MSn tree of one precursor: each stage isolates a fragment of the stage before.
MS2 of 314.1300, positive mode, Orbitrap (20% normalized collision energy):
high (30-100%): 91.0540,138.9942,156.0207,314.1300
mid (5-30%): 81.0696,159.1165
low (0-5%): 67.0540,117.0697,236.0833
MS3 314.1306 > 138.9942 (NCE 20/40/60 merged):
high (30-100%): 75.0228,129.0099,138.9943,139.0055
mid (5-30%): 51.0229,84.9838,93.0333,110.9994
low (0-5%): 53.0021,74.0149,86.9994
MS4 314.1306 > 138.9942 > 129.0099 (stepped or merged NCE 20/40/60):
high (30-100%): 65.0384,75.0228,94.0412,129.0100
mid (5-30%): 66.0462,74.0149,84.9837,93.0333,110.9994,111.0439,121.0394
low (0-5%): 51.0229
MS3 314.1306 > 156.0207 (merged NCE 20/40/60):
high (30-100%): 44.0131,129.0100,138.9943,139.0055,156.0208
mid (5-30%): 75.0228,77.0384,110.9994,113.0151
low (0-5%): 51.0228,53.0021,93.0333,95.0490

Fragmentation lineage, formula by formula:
C19H21ClNO+ -(C12H17N)-> C7H4ClO+
C19H21ClNO+ -(C12H14)-> C7H7ClNO+
Adduct: [M+H]+
Formula: C19H20ClNO
Smiles: c1cccc(C2(CNC(=O)c3ccc(Cl)cc3)CCCC2)c1
